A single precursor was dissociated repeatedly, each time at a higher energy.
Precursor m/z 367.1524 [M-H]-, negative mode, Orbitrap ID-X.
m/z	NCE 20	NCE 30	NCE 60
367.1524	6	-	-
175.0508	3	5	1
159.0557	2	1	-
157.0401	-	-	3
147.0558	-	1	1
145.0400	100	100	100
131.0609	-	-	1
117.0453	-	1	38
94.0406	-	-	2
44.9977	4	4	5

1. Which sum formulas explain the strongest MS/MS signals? 145.0400 C8H5N2O-; 117.0453 C7H5N2-
2. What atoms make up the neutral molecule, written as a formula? C18H20N6O3
3. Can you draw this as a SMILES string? O=C(C(O)C(O)c1nc2ccccc2[nH]1)N1CCN(c2ncccn2)CC1
